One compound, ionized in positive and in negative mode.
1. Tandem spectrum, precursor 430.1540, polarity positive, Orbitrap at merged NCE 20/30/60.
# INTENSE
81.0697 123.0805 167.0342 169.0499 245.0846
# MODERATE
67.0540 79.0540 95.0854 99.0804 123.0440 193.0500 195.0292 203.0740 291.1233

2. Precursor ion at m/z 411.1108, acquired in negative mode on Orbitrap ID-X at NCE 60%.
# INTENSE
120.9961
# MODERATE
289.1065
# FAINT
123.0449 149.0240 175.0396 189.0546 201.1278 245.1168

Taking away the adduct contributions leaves 412.1202 from 430.1540 as [M+NH4]+, 412.1181 from 411.1108 as [M-H]-.
formula: C19H24O8S
fragments: from the [M+NH4]+ precursor, 291.1233 C16H19O5+
class: Phenylpropanoids and polyketides / Macrolides and analogues
smiles: CC1CCCC(SCC(O)C(=O)O)CC(=O)c2c(O)cc(O)cc2CC(=O)O1
name: Sumalarin C
reported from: Penicillium sumatraense
